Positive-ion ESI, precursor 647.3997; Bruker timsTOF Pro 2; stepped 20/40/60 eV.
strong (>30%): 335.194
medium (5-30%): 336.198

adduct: [2M+Na]+
formula: C16H28N2O4
fragments: 335.194 C16H28N2NaO4+
